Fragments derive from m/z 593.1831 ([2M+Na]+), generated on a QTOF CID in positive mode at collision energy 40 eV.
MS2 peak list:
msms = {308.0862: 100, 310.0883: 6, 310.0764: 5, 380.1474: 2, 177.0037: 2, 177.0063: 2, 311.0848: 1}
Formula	C12H19N3OS2
Smiles	CC(NC(=O)N1CCSC(C)C1C)c1nccs1
